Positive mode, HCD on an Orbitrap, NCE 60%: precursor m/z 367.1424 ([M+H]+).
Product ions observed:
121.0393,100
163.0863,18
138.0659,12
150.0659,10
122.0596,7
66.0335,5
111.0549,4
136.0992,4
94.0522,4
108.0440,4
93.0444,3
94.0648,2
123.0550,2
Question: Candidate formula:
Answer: C16H22N4O4S
Question: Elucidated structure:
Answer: CC(C)Nc1ccc(C(=O)N2CC3(C2)C(C(N)=O)CCS3(=O)=O)cn1
